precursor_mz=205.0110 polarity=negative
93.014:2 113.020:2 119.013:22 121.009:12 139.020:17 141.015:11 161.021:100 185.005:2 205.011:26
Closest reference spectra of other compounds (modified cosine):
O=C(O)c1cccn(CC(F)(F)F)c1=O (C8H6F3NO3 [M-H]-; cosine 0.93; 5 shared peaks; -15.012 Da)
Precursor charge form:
[M-H]-
Formula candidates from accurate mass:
C6H10N2O2S2 (-0.5 ppm), C6H2N6O3 (-2.7 ppm), C5H10Cl2F2N2 (-3.1 ppm), C8H5F3O3 (-3.9 ppm); 6 CHNOPSFCl formulas within 5 ppm
Best-fit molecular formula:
C8H5F3O3
What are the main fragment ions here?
161.021 C7H4F3O-; 141.015 C7H3F2O-; 139.020 C7H4FO2-; 121.009 C7H2FO-; 119.013 C7H3O2-
SMILES:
O=C(O)c1ccc(C(F)(F)F)c(O)c1
Which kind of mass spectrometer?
Orbitrap ID-X
Energy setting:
NCE 30%
